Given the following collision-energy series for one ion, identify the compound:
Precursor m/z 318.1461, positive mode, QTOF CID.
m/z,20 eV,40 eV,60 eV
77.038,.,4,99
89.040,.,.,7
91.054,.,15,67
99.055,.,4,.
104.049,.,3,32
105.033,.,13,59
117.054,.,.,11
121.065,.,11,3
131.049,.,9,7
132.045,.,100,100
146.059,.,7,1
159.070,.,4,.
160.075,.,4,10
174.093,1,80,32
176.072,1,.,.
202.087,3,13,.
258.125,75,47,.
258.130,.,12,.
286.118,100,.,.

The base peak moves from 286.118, C15H16N3O3+, at the lowest energy to 132.045, C8H6NO+, at the highest.
Question: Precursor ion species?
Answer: [M+H]+
Question: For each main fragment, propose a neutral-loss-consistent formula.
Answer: 286.118 C15H16N3O3+, 258.125 C14H16N3O2+, 202.087 C12H12NO2+, 174.093 C11H12NO+, 132.045 C8H6NO+, 121.065 C8H9O+, 105.033 C7H5O+, 104.049 C7H6N+
Question: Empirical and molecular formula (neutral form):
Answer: C16H19N3O4
Question: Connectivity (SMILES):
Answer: COC(C(=O)N1CCOC(c2nnc(C)o2)C1)c1ccccc1
Question: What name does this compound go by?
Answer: 2-methoxy-1-[2-(5-methyl-1,3,4-oxadiazol-2-yl)morpholin-4-yl]-2-phenylethan-1-one
